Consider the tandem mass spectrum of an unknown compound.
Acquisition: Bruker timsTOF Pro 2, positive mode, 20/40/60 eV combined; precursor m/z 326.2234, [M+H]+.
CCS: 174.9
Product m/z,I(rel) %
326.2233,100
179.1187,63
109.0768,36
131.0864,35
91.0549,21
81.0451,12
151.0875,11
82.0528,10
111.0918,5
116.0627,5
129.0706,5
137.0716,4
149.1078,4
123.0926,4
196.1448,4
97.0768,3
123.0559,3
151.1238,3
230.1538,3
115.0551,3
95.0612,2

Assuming [M+H]+, subtracting the adduct gives 326.2234 - 1.0073 = 325.2161 Da for the neutral.
Filtering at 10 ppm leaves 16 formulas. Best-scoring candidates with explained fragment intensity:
C17H28FN3O2 -1.3 ppm, 96%
C20H27N3O +2.2 ppm, 100%
C17H31N3OS -8.2 ppm, 96%
Scoring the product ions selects C20H27N3O (mass error +2.2 ppm, RDBE 9).
Consistent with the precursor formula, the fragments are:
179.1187 C10H15N2O+, loss of C10H13N
151.0875 C8H11N2O+, loss of C12H17N
131.0864 C10H11+, loss of C10H17N3O
116.0627 C9H8+, loss of C11H20N3O
111.0918 C6H11N2+, loss of C14H17NO
109.0768 C6H9N2+, loss of C14H19NO
91.0549 C7H7+, loss of C13H21N3O; benzyl/tropylium
82.0528 C4H6N2+, loss of C16H22NO
81.0451 C4H5N2+, loss of C16H23NO
Record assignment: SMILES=CCn1ccnc1C1OCCCC1NC1CCc2ccccc2C1; formula=C20H27N3O
